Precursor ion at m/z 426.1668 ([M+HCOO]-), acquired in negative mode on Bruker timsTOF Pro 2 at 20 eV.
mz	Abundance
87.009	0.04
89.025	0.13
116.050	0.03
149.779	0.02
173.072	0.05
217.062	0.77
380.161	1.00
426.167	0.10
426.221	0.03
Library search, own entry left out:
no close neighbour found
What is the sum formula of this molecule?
C21H23N3O4
Give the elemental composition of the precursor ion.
C22H24N3O6-
Functional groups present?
amide; benzene ring; indole; morpholine; furan
Propose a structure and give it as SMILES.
CCc1ccc(C2COCCN2C(=O)Cn2cc(C(N)=O)c3ccccc32)o1
So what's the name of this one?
1-{2-[3-(5-ethylfuran-2-yl)morpholin-4-yl]-2-oxoethyl}-1H-indole-3-carboxamide
